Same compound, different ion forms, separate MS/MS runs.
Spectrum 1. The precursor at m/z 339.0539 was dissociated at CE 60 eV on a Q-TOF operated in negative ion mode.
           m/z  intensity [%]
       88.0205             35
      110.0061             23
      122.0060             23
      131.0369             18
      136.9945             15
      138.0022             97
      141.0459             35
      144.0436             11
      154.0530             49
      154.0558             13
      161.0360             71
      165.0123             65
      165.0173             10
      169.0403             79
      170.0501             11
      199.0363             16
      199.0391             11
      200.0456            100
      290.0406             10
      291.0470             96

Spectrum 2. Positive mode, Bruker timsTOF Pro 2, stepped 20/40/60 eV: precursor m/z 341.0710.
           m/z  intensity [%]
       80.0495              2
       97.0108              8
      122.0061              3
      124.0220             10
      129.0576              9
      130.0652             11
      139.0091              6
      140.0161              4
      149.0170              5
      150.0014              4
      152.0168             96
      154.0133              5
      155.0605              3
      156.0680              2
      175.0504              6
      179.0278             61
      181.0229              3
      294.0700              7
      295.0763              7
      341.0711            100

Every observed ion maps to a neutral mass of 340.0612 from 339.0539 as [M-H]-; 340.0637 from 341.0710 as [M+H]+.
Q: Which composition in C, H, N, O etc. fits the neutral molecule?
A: C16H12N4O3S
Q: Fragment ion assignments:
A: from the [M+H]+ precursor, 295.0763 C16H13N3OS+; 294.0700 C16H12N3OS+; 179.0278 C8H7N2OS+; 130.0652 C9H8N+; 129.0576 C9H7N+
Q: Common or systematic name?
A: 6-methyl-2-[(5-nitro-1H-indol-3-yl)methyl]-3H,4H-thieno[2,3-d]pyrimidin-4-one
Q: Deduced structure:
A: Cc1cc2c(=O)[nH]c(Cc3c[nH]c4ccc([N+](=O)[O-])cc34)nc2s1
